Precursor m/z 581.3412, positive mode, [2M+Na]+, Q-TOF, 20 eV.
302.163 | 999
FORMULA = C15H22FN3O
FRAGMENTS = 302.163 C15H22FN3NaO+
